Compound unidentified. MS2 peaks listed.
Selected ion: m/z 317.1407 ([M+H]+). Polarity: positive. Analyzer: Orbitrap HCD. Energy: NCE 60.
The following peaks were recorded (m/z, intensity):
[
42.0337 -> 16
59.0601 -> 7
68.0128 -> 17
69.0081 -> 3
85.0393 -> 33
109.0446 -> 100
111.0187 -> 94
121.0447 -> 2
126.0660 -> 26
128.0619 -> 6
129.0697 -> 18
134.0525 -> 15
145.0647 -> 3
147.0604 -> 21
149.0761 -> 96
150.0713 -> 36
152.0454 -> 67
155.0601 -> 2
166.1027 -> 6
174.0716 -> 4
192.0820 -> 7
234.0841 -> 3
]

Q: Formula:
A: C16H17FN4O2
Q: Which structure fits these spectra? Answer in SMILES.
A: COc1cc(NC(=O)N2CCc3cccc(F)c3C2C)ncn1
